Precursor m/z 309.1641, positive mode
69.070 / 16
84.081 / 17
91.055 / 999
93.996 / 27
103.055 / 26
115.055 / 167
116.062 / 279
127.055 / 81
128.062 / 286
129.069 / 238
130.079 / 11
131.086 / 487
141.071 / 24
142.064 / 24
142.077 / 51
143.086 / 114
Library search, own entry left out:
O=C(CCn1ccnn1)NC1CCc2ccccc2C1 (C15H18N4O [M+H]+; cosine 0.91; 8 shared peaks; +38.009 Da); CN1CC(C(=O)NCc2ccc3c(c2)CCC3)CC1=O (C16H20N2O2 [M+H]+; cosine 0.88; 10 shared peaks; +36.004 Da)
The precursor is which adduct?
[M+H]+
Which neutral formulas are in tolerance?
C24H20 (+1.0 ppm), C16H24N2O2S (+3.2 ppm), C18H22F2O2 (-6.4 ppm), C21H24S (-9.9 ppm); 27 CHNOPSFCl formulas within 10 ppm
Formula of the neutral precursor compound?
C16H24N2O2S
Formula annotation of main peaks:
131.086 C10H11+, 129.069 C10H9+, 128.062 C10H8+, 116.062 C9H8+, 91.055 C7H7+
Inferred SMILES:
N(C1CCc2ccccc2C1)S(=O)(=O)N(C)C(C)C1CC1
What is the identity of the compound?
(1-cyclopropylethyl)(methyl)[(1,2,3,4-tetrahydronaphthalen-2-yl)sulfamoyl]amine
MS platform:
Bruker timsTOF Pro 2
Energy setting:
60 eV
CCS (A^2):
250.8
